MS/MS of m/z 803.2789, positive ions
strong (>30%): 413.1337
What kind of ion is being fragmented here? [2M+Na]+. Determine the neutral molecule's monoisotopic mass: 390.1440. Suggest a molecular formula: C20H18N6O3. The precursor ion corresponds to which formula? C40H36N12NaO6+. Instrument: Bruker timsTOF Pro 2. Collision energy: 40 eV. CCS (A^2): 267.9.
